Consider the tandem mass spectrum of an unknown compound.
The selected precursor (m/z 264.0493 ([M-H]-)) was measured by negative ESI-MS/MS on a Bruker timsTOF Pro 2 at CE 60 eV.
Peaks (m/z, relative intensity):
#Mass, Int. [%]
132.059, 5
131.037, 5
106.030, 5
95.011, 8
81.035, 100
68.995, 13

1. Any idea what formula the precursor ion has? C10H9F3NO4-
2. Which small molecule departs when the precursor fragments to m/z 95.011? C7H7NO4
3. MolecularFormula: C10H10F3NO4
4. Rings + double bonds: 5
5. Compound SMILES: C(=O)(NC(CC(=O)O)C(F)(F)F)c1ccc(C)o1
